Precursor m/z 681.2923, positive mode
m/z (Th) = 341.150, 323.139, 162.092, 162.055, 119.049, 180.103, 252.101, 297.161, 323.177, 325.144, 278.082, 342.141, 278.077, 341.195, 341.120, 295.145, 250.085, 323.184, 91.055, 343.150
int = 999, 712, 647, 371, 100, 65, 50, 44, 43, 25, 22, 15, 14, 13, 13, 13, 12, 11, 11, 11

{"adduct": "[2M+H]+", "neutral_mass": "340.1423", "formula": "C19H20N2O4", "rdbe": "11", "smiles": "CN(C)C(=O)c1cccc(COC(=O)c2cc3c([nH]c2=O)CCC3)c1", "instrument": "Bruker timsTOF Pro 2", "collision_energy": "40 eV", "ccs": "258.9"}
